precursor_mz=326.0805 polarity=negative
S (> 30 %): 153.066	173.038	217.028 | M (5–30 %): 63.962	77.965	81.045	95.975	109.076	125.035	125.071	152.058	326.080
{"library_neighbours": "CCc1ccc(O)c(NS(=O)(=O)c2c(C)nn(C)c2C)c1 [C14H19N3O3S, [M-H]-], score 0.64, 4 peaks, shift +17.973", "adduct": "[M-H]-", "formula": "C13H17N3O5S", "smiles": "CCN1C=C(C(=O)OCc2c(C)noc2C)C(C)=NS1(=O)=O", "name": "(3,5-DIMETHYL-4-ISOXAZOLYL)METHYL 2-ETHYL-5-METHYL-2H-1,2,6-THIADIAZINE-4-CARBOXYLATE 1,1-DIOXIDE", "instrument": "Orbitrap ID-X", "collision_energy": "NCE 30%"}
